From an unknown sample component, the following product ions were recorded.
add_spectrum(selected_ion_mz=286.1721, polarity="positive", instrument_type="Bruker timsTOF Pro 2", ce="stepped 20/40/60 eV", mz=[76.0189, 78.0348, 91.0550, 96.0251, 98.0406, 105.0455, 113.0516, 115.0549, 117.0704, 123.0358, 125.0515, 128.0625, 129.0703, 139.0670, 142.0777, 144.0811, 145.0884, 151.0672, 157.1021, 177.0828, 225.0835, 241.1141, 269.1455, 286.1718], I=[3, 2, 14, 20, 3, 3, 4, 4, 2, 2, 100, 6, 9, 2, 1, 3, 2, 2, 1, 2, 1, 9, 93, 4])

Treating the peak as [M+H]+ leaves a neutral of 286.1721 - 1.0073 = 285.1648 Da.
Against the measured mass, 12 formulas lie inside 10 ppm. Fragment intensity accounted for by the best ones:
C14H21F2N3O -1.6 ppm, 93%
C17H20FN3 +2.4 ppm, 100%
C7H18F3N9 +3.8 ppm, 44%
C12H23N5OS +8.7 ppm, 44%
C14H24FN3S -9.4 ppm, 58%
The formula C17H20FN3 best accounts for the observed fragments, at +2.4 ppm and RDBE 9.
Diagnostic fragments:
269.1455 C17H18FN2+, loss of ammonia (H3N)
129.0703 C10H9+, loss of C7H12FN3
125.0515 C6H6FN2+, loss of C11H15N
96.0251 C5H3FN+, loss of C12H18N2
91.0550 C7H7+, loss of C10H14FN3
Cleaved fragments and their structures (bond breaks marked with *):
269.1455 *CC1(c2ccccc2)CCN(c2ncccc2F)CC1
96.0251 *c1ncccc1F
Verdict: 1-[1-(3-fluoropyridin-2-yl)-4-phenylpiperidin-4-yl]methanamine, formula C17H20FN3, SMILES NCC1(c2ccccc2)CCN(c2ncccc2F)CC1.
